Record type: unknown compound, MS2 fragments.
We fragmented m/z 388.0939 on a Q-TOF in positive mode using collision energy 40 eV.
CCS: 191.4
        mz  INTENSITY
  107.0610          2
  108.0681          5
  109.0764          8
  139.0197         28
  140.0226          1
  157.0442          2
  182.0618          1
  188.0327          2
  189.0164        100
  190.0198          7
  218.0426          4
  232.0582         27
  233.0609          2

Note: [M+H]+ assumed; M = 388.0939 - 1.0073 = 387.0866 Da.
163 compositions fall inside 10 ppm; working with C16H16F3N3O3S (+0.5 ppm; RDBE 9).
Sub-formulas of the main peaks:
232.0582 C10H9F3NO2+, loss of C6H8N2OS
218.0426 C9H7F3NO2+, loss of C7H10N2OS
109.0764 C6H9N2+, loss of C10H8F3NO3S
108.0681 C6H8N2+, loss of C10H9F3NO3S
Parts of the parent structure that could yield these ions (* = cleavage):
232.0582 *CCN(*)C(=O)c1ccc(OC(F)F)c(F)c1
218.0426 *CN(*)C(=O)c1ccc(OC(F)F)c(F)c1
109.0764 *CC(*)c1cnn(C)c1
108.0681 *CC(*)c1cnn(C)c1
Result: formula C16H16F3N3O3S, SMILES Cn1cc(C2CS(=O)CCN2C(=O)c2ccc(OC(F)F)c(F)c2)cn1
